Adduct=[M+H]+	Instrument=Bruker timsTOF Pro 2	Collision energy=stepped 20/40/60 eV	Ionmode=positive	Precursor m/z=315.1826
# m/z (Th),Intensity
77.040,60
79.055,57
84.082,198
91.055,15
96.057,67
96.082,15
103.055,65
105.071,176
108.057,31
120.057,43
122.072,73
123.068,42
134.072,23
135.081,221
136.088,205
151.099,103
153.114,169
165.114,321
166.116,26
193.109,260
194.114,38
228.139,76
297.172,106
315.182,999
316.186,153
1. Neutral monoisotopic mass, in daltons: 314.1743
2. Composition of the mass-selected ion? C17H23N4O2+
3. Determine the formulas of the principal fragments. 297.172 C17H21N4O+, 193.109 C9H13N4O+, 165.114 C8H13N4+, 153.114 C7H13N4+, 136.088 C7H10N3+, 135.081 C9H11O+, 105.071 C8H9+, 84.082 C5H10N+
4. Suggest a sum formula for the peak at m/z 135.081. C9H11O+
5. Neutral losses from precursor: H2O (water) to 297.172
6. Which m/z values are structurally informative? 84.082 = tetrahydropyridinium (piperidine type)
7. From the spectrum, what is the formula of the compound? C17H22N4O2
8. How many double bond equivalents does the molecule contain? 9
9. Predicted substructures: amide, benzene ring, piperidine
10. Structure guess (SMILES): CCc1ccccc1OCC(=O)N1CCCCC1c1nc[nH]n1
